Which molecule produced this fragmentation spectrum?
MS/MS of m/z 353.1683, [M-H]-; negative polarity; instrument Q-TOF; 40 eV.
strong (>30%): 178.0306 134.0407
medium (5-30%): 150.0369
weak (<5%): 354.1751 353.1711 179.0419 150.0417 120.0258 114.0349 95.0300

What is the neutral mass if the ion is [M-H]-? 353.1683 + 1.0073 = 354.1756 Da.
Taking C21H23FN2O2 from the 48 candidates at 10 ppm (+3.4 ppm error, RDBE 11).
Diagnostic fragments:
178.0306 C9H5FNO2-, loss of C12H17N
150.0369 C8H5FNO-, loss of C13H17NO
134.0407 C8H5FN-, loss of C13H17NO2
120.0258 C7H3FN-, loss of C14H19NO2
114.0349 C8H4N-, loss of C13H18FNO2
95.0300 C6H4F-, loss of C15H18N2O2
Observed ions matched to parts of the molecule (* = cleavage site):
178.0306 *C(=O)CNC(=O)c1ccc(F)cc1
150.0369 *CNC(=O)c1ccc(F)cc1
95.0300 *c1ccc(F)cc1
The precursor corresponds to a C21H23FN2O2 species with structure O=C(NCC(=O)N1CCC(Cc2ccccc2)CC1)c1ccc(F)cc1.
